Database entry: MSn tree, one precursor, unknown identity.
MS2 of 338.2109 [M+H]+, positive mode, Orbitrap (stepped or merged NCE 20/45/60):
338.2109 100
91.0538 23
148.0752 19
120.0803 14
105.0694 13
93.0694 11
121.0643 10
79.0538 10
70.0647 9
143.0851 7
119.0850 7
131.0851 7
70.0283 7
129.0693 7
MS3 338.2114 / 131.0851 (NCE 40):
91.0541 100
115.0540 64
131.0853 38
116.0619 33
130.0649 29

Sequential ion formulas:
C22H28NO2+, minus C12H17NO2 gives C10H11+
Neutral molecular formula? C22H27NO2
Class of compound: Lipids and lipid-like molecules > Steroids and steroid derivatives > Estrane steroids
Give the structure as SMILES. C#CC1(O)CCC2C3CCC4=Cc5oncc5CC4(C)C3CCC21C
Known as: Danatrol
